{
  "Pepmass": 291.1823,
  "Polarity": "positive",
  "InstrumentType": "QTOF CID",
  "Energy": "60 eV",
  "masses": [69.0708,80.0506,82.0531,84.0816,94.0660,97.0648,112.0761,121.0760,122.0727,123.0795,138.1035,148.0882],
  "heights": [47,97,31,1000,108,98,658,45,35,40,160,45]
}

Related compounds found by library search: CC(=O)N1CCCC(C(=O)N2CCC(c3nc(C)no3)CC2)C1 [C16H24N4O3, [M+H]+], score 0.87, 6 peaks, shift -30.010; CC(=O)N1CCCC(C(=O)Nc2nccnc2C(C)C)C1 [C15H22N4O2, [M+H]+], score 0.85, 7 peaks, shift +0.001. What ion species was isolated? [M+H]+. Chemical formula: C15H22N4O2. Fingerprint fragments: 84.0816 = tetrahydropyridinium (piperidine type). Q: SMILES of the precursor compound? CC(=O)N1CCCC(C(=O)Nc2cc(C3CC3)n(C)n2)C1. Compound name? 1-acetyl-N-(5-cyclopropyl-1-methyl-1H-pyrazol-3-yl)piperidine-3-carboxamide.
